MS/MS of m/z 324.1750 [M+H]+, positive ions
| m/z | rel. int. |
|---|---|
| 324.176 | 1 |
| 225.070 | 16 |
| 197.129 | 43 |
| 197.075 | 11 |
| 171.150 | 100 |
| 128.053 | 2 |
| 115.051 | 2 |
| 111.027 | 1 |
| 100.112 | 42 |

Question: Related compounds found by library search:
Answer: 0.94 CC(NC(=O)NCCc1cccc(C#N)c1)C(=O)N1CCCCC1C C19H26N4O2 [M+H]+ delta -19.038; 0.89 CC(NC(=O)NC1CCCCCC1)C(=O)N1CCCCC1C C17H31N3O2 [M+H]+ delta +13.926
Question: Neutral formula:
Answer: C16H25N3O2S
Question: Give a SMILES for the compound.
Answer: N1(C(=O)C(C)NC(=O)NCCc2cccs2)CCCCC1C
Question: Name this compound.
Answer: 1-[1-(2-methylpiperidin-1-yl)-1-oxopropan-2-yl]-3-[2-(thiophen-2-yl)ethyl]urea
Question: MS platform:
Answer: Bruker timsTOF Pro 2
Question: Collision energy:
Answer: 20 eV
Question: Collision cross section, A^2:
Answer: 254.1
